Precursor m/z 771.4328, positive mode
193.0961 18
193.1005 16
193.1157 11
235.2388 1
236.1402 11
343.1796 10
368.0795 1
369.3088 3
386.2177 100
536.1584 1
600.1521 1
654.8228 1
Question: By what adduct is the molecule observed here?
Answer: [2M+H]+
Question: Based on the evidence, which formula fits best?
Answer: C20H27N5O3
Question: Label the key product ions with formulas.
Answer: 386.2177 C20H28N5O3+, 236.1402 C12H18N3O2+, 193.0961 C10H13N2O2+
Question: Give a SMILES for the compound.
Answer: COc1ccc(N2CCN(C(=O)c3nn(C)c4c3CC(C)OC4C)CC2)nc1
Question: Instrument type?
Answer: Bruker timsTOF Pro 2
Question: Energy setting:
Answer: stepped 20/40/60 eV
Question: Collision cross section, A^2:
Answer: 286.0
